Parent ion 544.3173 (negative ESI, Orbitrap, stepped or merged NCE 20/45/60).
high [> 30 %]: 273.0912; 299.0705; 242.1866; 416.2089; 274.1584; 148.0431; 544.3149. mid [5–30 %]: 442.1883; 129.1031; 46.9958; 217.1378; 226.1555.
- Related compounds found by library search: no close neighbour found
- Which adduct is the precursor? [M-H]-
- Possible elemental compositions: C25H47N5O6S (-0.2 ppm), C23H41F2N9O4 (-0.7 ppm), C23H47ClF3N7S (-1.6 ppm), C27H48ClN3O6 (+2.6 ppm), C25H44FN5O7 (+3.8 ppm); 84 CHNOPSFCl formulas within 5 ppm
- What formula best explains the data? C25H47N5O6S
- Annotated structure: CCC(C)C(N)C(=O)NC(C(=O)NCC(=O)NC(CC(C)C)C(=O)NC(CCSC)C(=O)O)C(C)CC
